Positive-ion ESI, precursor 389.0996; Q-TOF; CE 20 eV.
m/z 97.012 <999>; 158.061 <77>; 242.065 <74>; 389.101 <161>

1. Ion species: [M+H]+
2. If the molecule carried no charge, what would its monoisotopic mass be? 388.0915
3. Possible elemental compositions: C19H20N2O3S2 (+2.0 ppm), C9H13ClF4N10O (+6.4 ppm), C12H17N6O7P (+6.9 ppm), C10H21Cl2F3N4O4 (+8.1 ppm), C17H19F2O6P (+9.3 ppm); 184 CHNOPSFCl formulas within 10 ppm
4. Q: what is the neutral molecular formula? C19H20N2O3S2
5. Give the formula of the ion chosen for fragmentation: C19H21N2O3S2+
6. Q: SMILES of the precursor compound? O=S1(=O)CCC(N(Cc2ncc(-c3ccccc3)o2)Cc2cccs2)C1
7. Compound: 3-{[(5-phenyl-1,3-oxazol-2-yl)methyl][(thiophen-2-yl)methyl]amino}-1lambda6-thiolane-1,1-dione
